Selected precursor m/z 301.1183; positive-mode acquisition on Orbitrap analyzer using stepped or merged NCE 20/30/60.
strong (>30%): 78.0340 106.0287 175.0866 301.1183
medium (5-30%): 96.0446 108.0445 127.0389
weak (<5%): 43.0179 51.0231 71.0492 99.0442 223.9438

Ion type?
[M+H]+
What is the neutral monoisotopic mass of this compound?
300.1110
Precursor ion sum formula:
C16H17N2O4+
Fragmentation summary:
175.0866 C10H11N2O+, 127.0389 C6H7O3+, 106.0287 C6H4NO+, 96.0446 C5H6NO+, 78.0340 C5H4N+
m/z 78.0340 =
C5H4N+
Determine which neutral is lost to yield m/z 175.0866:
C6H6O3
What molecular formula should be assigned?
C16H16N2O4
Rings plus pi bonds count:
10
Functional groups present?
amide; pyridine; pyrrolidine
Write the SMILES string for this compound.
c1c(OC2CCN(C(=O)c3cccnc3)C2)cc(C)oc1=O
